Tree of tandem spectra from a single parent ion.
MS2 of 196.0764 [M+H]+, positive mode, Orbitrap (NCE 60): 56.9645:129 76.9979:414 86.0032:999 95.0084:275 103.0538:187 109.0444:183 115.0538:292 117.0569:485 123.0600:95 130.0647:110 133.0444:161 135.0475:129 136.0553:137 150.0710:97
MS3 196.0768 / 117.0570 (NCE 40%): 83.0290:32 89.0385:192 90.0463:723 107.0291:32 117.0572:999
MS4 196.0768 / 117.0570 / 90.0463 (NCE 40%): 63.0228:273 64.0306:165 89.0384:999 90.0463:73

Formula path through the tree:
C10H11FNO2+, minus C2H4FO2 gives C8H7N+, minus CHN gives C7H6+
formula	C10H10FNO2
smiles	O=C(O)c1c(F)ccc2c1CNCC2
